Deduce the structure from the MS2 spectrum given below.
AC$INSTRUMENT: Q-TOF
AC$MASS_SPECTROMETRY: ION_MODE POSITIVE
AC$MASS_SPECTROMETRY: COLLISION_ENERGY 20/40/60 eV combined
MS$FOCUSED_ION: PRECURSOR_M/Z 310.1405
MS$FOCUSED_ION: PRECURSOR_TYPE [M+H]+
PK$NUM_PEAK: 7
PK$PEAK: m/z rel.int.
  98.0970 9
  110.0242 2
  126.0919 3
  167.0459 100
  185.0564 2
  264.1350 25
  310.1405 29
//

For [M+H]+ the neutral molecule weighs 310.1405 - 1.0073 = 309.1332.
The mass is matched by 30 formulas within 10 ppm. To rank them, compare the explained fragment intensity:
C13H25FNO2PS +1.5 ppm, 100%
C14H19N3O5 +2.4 ppm, 100%
C12H21F2N3O2S +3.1 ppm, 100%
Coverage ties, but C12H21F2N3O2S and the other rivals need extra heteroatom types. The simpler C14H19N3O5 is right (+2.4 ppm; RDBE 7).
Given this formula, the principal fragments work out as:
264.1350 C13H18N3O3+, loss of formic acid (or H2O + CO) (CH2O2)
167.0459 C7H7N2O3+, loss of C7H13NO2
126.0919 C7H12NO+, loss of C7H8N2O4
98.0970 C6H12N+, loss of C8H8N2O5
Substructures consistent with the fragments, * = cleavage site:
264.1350 *C1(CC)CCN(C(=O)c2cn(C)c(=O)n(C)c2=O)C1
167.0459 *C(=O)c1cn(C)c(=O)n(C)c1=O
98.0970 *N1CCC(*)(CC)C1
We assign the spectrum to 1-(1,3-dimethyl-2,4-dioxo-1,2,3,4-tetrahydropyrimidine-5-carbonyl)-3-ethylpyrrolidine-3-carboxylic acid, formula C14H19N3O5, SMILES CCC1(C(=O)O)CCN(C(=O)c2cn(C)c(=O)n(C)c2=O)C1.
